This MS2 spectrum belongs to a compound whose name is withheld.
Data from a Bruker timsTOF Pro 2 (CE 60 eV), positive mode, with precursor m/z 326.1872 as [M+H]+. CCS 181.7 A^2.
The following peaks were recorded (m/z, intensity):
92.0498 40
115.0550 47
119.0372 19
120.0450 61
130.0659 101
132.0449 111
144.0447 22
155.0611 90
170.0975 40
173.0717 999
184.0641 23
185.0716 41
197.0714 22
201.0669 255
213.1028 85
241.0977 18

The [M+H]+ assignment implies a neutral mass of 326.1872 - 1.0073 = 325.1799 Da.
The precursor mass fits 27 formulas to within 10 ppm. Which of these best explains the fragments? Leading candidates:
C19H23N3O2 +2.8 ppm, 100%
C9H21F2N9O2 +4.0 ppm, 79%
C14H24ClN7 +5.4 ppm, 92%
Most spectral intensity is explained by C19H23N3O2; it sits at +2.8 ppm with RDBE 10.
Consistent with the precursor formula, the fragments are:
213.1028 C13H13N2O+, loss of C6H11NO
201.0669 C11H9N2O2+, loss of C8H15N
185.0716 C11H9N2O+, loss of C8H15NO
173.0717 C10H9N2O+, loss of C9H15NO
155.0611 C10H7N2+, loss of C9H17NO2
Pretty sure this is 3-cyclopropyl-2-[3-(2,2-dimethylazetidin-1-yl)-3-oxopropyl]-3,4-dihydroquinazolin-4-one, C19H23N3O2, SMILES CC1(C)CCN1C(=O)CCc1nc2ccccc2c(=O)n1C1CC1.
